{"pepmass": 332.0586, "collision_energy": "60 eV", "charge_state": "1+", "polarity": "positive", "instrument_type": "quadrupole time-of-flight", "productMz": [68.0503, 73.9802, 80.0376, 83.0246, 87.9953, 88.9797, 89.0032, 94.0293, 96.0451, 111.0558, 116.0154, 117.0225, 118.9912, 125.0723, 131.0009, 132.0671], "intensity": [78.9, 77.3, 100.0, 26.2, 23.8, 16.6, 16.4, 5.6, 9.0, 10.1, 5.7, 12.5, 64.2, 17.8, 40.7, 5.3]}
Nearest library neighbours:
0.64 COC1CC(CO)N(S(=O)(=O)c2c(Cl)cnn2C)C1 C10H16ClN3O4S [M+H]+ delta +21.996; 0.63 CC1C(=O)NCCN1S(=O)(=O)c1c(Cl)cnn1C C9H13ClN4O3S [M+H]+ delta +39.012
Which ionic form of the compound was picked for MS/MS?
[M+H]+
What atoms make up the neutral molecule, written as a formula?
C11H14ClN5O3S
Peak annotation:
125.0723 C6H9N2O+, 116.0154 C4H6NOS+, 111.0558 C5H7N2O+, 96.0451 C5H6NO+, 94.0293 C5H4NO+, 83.0246 C3H3N2O+, 80.0376 C4H4N2+, 68.0503 C4H6N+
Compound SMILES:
Cc1noc(C2CCN(S(=O)(=O)c3c(Cl)cnn3C)C2)n1
